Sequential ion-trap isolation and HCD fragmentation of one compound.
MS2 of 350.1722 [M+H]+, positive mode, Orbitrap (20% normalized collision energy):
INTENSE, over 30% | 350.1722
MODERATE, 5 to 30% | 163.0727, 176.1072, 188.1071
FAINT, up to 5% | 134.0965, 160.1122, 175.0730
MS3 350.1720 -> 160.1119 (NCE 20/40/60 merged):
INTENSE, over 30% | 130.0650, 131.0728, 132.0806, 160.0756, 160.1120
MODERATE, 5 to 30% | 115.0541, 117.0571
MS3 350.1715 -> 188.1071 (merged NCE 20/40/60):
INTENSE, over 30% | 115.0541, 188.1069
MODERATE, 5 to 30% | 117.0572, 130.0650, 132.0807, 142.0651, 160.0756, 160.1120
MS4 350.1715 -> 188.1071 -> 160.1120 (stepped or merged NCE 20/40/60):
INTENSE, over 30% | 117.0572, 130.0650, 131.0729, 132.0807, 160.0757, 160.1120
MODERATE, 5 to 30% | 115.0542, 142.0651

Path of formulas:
C18H20N7O+ -(C7H6N6O)-> C11H14N+
C18H20N7O+ -(C6H6N6)-> C12H14NO+ -(CO)-> C11H14N+
Which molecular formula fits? C18H19N7O. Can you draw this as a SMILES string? CCN(C(=O)C1CN(c2cc(-n3cncn3)ncn2)C1)c1ccccc1.
